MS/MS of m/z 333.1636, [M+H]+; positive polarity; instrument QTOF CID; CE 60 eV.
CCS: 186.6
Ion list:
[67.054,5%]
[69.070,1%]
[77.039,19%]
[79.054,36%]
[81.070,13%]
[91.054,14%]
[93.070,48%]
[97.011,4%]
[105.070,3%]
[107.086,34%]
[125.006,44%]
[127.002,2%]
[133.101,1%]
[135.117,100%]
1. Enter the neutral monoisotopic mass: 332.1558
2. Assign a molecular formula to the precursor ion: C18H25N2O2S+
3. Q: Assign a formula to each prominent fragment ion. 135.117 C10H15+; 125.006 C6H5OS+; 93.070 C7H9+
4. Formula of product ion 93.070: C7H9+
5. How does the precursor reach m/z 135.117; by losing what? C8H10N2O2S
6. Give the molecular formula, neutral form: C18H24N2O2S
7. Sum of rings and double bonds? 8
8. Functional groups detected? amide, thiophene
9. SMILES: Cc1ccc(C(=O)NCC(=O)NC23CC4CC(CC(C4)C2)C3)s1
